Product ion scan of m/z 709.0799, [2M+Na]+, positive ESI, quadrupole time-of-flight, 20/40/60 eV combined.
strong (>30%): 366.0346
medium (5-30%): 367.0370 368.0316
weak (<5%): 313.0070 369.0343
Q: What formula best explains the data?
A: C16H13N3O2S2
